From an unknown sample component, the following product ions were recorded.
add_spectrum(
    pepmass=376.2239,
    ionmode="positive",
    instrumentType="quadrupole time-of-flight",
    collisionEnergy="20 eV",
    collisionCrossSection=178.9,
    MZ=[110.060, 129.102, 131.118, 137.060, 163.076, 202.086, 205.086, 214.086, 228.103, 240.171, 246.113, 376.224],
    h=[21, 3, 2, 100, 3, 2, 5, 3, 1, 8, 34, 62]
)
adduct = [M+H]+
formula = C20H29N3O4
smiles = c1(C)noc(C)c1COc1ccc(CN2CCN(CCO)CC2)cc1OC
name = 2-[4-({4-[(3,5-dimethyl-1,2-oxazol-4-yl)methoxy]-3-methoxyphenyl}methyl)piperazin-1-yl]ethan-1-ol
